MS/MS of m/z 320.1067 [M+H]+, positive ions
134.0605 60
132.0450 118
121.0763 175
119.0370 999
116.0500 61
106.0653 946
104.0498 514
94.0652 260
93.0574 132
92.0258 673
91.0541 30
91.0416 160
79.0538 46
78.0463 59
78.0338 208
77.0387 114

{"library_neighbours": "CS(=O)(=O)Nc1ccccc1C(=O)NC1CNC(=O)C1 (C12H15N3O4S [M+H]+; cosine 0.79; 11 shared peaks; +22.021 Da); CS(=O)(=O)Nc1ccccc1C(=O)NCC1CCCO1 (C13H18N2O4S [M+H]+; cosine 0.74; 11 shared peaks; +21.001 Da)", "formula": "C15H17N3O3S", "fragments": "119.0370 C7H5NO+, 106.0653 C7H8N+, 104.0498 C7H6N+", "groups": "amide, aniline nitrogen, sulfonamide, benzene ring, pyridine", "smiles": "CS(=O)(=O)Nc1ccccc1C(=O)NCCc1ccccn1", "instrument": "Bruker timsTOF Pro 2", "collision_energy": "60 eV", "ccs": "163.9"}
